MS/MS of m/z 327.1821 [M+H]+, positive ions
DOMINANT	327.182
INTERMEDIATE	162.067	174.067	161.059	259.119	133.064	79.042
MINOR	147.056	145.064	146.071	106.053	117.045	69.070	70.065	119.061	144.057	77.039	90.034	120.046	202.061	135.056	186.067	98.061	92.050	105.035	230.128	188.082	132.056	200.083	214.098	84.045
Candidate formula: C18H22N4O2. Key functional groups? amide; benzene ring. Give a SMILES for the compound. C(=O)(COc1cccc(-n2cncn2)c1)N(C1CC1)C(C)C1CC1. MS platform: Bruker timsTOF Pro 2. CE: 20/40/60 eV combined. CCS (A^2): 181.2.
